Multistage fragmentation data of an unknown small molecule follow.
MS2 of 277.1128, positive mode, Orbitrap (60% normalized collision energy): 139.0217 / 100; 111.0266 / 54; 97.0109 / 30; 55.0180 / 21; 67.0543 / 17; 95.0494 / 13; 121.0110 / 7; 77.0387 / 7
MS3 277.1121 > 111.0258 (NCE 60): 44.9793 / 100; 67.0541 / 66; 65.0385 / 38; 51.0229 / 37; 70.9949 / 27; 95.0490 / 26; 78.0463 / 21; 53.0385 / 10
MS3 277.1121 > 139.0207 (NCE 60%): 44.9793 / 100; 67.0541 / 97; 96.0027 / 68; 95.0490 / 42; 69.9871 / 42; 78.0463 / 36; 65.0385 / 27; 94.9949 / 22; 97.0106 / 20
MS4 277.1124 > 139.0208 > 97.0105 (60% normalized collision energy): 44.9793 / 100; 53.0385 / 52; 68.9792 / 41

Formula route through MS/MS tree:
C13H17N4OS+ -(C7H10N4O)-> C6H7S+
C13H17N4OS+ -(C6H10N4)-> C7H7OS+ -(C2H2O)-> C5H5S+
ADDUCT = [M+H]+
FORMULA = C13H16N4OS
SMILES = CCc1ccsc1C(=O)Nc1nnc(C)n1C1CC1
